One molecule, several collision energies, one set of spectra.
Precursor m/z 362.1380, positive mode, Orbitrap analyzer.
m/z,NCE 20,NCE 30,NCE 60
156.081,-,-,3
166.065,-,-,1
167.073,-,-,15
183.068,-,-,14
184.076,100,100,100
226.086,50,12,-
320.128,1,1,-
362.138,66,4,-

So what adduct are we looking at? [M+H]+
Formula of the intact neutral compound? C22H19NO4
Structure, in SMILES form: CC(=O)Oc1ccc(C(c2ccc(OC(C)=O)cc2)c2ccccn2)cc1
What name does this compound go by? bisacodyl
